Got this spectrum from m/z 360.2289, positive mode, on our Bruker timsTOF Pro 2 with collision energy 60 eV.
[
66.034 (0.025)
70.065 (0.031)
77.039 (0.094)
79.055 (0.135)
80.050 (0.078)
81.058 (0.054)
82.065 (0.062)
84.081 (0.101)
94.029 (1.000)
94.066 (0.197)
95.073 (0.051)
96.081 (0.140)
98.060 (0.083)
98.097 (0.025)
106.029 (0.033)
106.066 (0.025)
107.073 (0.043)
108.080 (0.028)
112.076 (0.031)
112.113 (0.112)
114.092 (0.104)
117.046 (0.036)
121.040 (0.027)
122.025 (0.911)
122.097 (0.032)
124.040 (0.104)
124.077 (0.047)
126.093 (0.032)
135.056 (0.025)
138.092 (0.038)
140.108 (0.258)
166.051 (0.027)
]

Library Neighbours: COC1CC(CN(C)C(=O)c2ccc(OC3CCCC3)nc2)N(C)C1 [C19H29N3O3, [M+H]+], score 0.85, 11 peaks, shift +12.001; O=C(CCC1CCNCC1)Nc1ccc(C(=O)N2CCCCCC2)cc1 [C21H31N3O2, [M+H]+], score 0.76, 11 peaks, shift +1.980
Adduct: [M+H]+
Formula: C20H29N3O3
Smiles: O=C(NCC1CN(C2CC2)CCO1)c1ccnc(OC2CCCCC2)c1
